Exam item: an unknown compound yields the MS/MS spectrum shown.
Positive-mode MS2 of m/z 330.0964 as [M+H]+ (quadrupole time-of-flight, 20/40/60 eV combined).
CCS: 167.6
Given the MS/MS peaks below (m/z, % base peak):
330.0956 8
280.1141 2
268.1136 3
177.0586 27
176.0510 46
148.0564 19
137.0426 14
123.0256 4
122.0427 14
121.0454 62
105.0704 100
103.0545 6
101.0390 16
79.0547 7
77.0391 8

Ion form [M+H]+; neutral M computed as 330.0964 - 1.0073 = 329.0891.
66 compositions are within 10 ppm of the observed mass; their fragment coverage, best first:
C18H16FNO2S +1.7 ppm, 100%
C15H17F2NO3S -1.8 ppm, 100%
C10H15N7O4S -4.6 ppm, 100%
C11H16FN7S2 -0.4 ppm, 98%
Fragment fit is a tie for C18H16FNO2S and C10H15N7O4S. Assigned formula C18H16FNO2S (+1.7 ppm, RDBE 11).
Fragment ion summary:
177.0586 C10H8FNO+, loss of C8H9OS
176.0510 C10H7FNO+, loss of C8H10OS
148.0564 C9H7FN+, loss of C9H10O2S
105.0704 C8H9+, loss of C10H8FNO2S
77.0391 C6H5+, loss of C12H12FNO2S; phenyl
Match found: C18H16FNO2S / Cc1cccc(CS(=O)Cc2coc(-c3ccc(F)cc3)n2)c1
Configuration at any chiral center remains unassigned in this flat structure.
